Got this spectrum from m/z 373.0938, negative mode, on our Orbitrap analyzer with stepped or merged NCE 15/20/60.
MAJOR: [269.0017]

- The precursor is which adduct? [M+Cl]-
- Neutral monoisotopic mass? 338.1242
- Formulas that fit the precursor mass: C17H17F3N2O2 (+0.6 ppm), C9H20Cl2N10 (-1.6 ppm), C22H20ClF (+1.9 ppm), C11H23Cl2F3N4 (-2.3 ppm), C20H16F2N2O (+3.9 ppm); 36 CHNOPSFCl formulas within 5 ppm
- What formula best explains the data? C17H17F3N2O2
